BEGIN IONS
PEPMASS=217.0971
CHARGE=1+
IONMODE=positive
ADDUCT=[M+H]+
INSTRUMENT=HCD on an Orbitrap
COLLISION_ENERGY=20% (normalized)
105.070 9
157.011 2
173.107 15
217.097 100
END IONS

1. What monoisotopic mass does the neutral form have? 216.0899
2. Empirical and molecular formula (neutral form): C12H12N2O2
3. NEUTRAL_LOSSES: CO2 (carbon dioxide) to 173.107
4. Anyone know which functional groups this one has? carboxylic acid; benzene ring; pyrazole
5. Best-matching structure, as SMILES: Cc1nn(-c2ccccc2)c(C)c1C(=O)O
